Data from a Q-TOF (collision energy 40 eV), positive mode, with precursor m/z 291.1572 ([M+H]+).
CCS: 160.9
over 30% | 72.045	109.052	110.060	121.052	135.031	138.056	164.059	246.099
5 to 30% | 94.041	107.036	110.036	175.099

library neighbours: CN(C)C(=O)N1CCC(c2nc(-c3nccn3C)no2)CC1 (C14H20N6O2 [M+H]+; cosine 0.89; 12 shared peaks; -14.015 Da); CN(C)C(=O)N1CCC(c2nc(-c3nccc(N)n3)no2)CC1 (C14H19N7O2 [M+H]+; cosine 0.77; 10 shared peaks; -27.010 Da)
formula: C13H18N6O2
groups: urea, piperidine, imidazole
smiles: CN(C)C(=O)N1CCC(c2nc(-c3ncc[nH]3)no2)CC1
name: 4-[3-(1H-imidazol-2-yl)-1,2,4-oxadiazol-5-yl]-N,N-dimethylpiperidine-1-carboxamide
